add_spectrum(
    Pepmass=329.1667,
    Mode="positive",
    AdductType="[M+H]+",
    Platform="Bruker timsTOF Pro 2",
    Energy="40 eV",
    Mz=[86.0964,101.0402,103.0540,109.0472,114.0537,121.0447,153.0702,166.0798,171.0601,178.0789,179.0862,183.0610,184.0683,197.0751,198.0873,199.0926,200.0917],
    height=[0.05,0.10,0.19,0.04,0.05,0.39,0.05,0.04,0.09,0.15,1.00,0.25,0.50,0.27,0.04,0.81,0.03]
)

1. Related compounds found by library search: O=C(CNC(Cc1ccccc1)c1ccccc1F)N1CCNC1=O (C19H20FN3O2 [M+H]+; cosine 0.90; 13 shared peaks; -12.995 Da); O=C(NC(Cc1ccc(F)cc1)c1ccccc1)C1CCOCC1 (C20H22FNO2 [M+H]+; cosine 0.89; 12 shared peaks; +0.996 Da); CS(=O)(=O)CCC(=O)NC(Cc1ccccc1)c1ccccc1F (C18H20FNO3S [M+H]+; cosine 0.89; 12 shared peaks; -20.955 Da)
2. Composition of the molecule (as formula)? C19H21FN2O2
3. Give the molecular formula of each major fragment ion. 199.0926 C14H12F+, 197.0751 C14H10F+, 179.0862 C11H12FO+, 178.0789 C11H11FO+, 121.0447 C8H6F+, 114.0537 C5H8NO2+, 103.0540 C8H7+
4. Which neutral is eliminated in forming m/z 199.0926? C5H10N2O2
5. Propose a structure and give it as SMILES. CC(CC(N)=O)C(=O)NC(Cc1ccccc1)c1ccccc1F
